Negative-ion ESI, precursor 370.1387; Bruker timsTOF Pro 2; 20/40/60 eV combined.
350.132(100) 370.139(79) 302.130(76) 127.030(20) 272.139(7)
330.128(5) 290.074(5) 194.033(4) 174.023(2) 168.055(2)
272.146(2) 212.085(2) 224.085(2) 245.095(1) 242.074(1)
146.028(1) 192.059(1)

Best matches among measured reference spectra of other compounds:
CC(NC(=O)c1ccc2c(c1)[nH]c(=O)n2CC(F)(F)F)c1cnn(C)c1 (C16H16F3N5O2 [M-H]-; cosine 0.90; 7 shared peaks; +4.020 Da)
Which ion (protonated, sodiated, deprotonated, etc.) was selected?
[M-H]-
Formula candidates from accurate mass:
C12H26N3O8P (+0.6 ppm), C17H20F3N3O3 (+0.8 ppm), C14H24ClF6NO (+2.5 ppm), C18H27FNO2PS (-6.6 ppm), C20H25N3S2 (-8.1 ppm); 80 CHNOPSFCl formulas within 10 ppm
What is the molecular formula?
C17H20F3N3O3
Report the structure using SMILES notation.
CC(C)(O)C1CCCN1C(=O)c1ccc2c(c1)[nH]c(=O)n2CC(F)(F)F
